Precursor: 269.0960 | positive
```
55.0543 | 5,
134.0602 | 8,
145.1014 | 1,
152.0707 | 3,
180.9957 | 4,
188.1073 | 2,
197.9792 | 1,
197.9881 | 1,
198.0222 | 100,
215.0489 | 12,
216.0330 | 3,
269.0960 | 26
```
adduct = [M+H]+
candidate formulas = C12H14ClFN4 (-1.4 ppm), C12H16N2O3S (+2.1 ppm), C9H17FN2O4S (-2.2 ppm); 15 CHNOPSFCl formulas within 5 ppm
formula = C12H16N2O3S
precursor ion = C12H17N2O3S+
fragments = 215.0489 C8H11N2O3S+; 198.0222 C8H8NO3S+; 134.0602 C8H8NO+
groups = amide; sulfonamide; benzene ring
smiles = Cc1ccc(S(N)(=O)=O)c(C(=O)NCC2CC2)c1
instrument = Orbitrap ID-X
collision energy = NCE 20%
